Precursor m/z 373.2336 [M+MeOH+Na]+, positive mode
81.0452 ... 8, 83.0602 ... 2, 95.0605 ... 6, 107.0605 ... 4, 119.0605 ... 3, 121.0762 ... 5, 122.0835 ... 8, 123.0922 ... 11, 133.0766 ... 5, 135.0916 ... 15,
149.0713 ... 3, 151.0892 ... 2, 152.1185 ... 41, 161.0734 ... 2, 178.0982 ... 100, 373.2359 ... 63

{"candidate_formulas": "C13H27FN6O2 (+0.7 ppm), C18H32F2S (-3.5 ppm), C16H26N6O (+4.3 ppm), C11H26F4N6 (+8.3 ppm); 13 CHNOPSFCl formulas within 10 ppm", "formula": "C16H26N6O", "fragments": "178.0982 C9H12N3O+; 152.1185 C8H14N3+; 135.0916 C8H11N2+", "smiles": "Cc1nn(C)cc1C1OCCC1NCc1cnc(N(C)C)n1C", "instrument": "Bruker timsTOF Pro 2", "collision_energy": "stepped 20/40/60 eV", "ccs": "192.1"}
